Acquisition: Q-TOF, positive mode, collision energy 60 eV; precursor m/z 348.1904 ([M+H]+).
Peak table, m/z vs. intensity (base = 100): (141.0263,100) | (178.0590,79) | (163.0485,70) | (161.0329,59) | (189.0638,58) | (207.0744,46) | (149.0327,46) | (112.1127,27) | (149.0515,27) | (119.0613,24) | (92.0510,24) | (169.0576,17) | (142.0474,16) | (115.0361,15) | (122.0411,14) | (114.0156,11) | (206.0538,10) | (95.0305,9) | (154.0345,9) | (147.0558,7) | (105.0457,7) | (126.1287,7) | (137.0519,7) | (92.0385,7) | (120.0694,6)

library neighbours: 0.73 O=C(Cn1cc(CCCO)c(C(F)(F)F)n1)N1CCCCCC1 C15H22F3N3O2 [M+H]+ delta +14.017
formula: C16H24F3N3O2
fragments: 178.0590 C6H7F3N3+; 163.0485 C6H6F3N2+; 141.0263 C6H3F2N2+
smiles: CC1CCCC(C)N1C(=O)Cn1cc(CCCO)c(C(F)(F)F)n1
name: 1-(2,6-dimethylpiperidin-1-yl)-2-[4-(3-hydroxypropyl)-3-(trifluoromethyl)-1H-pyrazol-1-yl]ethan-1-one
